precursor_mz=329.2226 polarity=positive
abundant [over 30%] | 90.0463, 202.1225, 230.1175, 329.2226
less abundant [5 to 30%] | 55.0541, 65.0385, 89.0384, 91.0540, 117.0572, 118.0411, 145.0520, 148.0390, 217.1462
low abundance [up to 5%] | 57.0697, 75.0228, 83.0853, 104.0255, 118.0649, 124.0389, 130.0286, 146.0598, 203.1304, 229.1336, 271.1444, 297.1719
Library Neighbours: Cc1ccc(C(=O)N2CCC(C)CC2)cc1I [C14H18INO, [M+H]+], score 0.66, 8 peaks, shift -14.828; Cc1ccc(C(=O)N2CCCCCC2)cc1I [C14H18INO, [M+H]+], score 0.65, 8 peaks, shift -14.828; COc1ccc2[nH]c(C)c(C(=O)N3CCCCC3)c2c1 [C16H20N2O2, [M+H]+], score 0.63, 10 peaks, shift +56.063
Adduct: [M+H]+
Candidate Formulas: C12H30ClFN6O (-0.1 ppm), C20H28N2O2 (+0.7 ppm), C17H32ClF3 (+2.6 ppm), C19H33ClO2 (-4.8 ppm); 13 CHNOPSFCl formulas within 5 ppm
Formula: C20H28N2O2
Precursor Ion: C20H29N2O2+
Fragments: 230.1175 C14H16NO2+; 202.1225 C13H16NO+; 145.0520 C9H7NO+; 117.0572 C8H7N+; 91.0540 C7H7+; 90.0463 C7H6+; 65.0385 C5H5+; 55.0541 C4H7+
Smiles: c1(C2=NC(C(C)(C)C)CO2)cccc(C2=NC(C(C)(C)C)CO2)c1
Instrument: Orbitrap ID-X, MSn scans merged into one pseudo-MS2
Collision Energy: stepped or merged NCE 20/40/60
